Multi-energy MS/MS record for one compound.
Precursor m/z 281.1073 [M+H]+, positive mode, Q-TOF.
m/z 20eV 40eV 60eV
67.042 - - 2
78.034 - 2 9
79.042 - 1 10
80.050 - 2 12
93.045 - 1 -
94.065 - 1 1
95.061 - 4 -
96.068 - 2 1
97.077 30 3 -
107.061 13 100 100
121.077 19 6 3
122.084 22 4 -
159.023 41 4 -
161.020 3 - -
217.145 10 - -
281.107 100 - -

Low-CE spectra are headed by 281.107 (C12H17N4O2S+); high-CE spectra are headed by 107.061 (C6H7N2+).
{"fragments": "159.023 C5H7N2O2S+; 122.084 C7H10N2+; 121.077 C7H9N2+; 107.061 C6H7N2+; 97.077 C5H9N2+; 80.050 C5H6N+", "formula": "C12H16N4O2S", "smiles": "CCN(c1cccnc1)S(=O)(=O)c1cn(C)c(C)n1", "name": "N-ethyl-1,2-dimethyl-N-(pyridin-3-yl)-1H-imidazole-4-sulfonamide"}
